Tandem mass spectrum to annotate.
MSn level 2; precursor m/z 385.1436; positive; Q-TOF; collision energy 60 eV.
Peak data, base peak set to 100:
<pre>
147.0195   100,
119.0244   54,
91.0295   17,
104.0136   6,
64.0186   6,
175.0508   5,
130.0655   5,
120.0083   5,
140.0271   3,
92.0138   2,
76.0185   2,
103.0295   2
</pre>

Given [M+H]+, one obtains M = 385.1436 - 1.0073 = 384.1363 Da.
Accurate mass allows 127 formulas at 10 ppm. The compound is C20H21ClN4O2 (+2.7 ppm, 12 rings plus double bonds).
Top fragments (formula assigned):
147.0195 C7H3N2O2+, loss of C13H19ClN2
119.0244 C6H3N2O+, loss of C14H19ClN2O
104.0136 C6H2NO+, loss of C14H20ClN3O
91.0295 C5H3N2+, loss of C15H19ClN2O2
64.0186 C4H2N+, loss of C16H20ClN3O2
Cleavage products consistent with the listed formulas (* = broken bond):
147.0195 *C(=O)c1cnc2onc(*)c2c1
119.0244 *c1cnc2onc(*)c2c1
Match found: C20H21ClN4O2 / CCc1noc2ncc(C(=O)N3CCCN(c4ccccc4Cl)CC3)cc12
